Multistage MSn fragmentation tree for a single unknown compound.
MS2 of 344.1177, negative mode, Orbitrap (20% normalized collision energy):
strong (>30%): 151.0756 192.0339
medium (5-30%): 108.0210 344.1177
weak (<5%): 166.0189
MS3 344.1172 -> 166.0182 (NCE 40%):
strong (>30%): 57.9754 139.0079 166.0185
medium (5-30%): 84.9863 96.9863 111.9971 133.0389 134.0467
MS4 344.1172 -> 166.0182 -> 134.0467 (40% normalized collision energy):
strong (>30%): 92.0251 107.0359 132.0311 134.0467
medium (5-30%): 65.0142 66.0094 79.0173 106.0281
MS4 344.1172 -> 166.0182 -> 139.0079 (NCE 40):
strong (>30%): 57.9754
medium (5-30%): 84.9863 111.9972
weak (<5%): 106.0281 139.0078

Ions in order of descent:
C16H18N5O2S- -(C11H14O2)-> C5H4N5S- -(S)-> C5H4N5-
C16H18N5O2S- -(C11H14O2)-> C5H4N5S- -(CHN)-> C4H3N4S-
1. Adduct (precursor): [M-H]-
2. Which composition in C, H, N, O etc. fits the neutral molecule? C16H19N5O2S
3. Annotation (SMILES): CCCOc1ccc(OCCSc2nc3ncnc(N)c3[nH]2)cc1
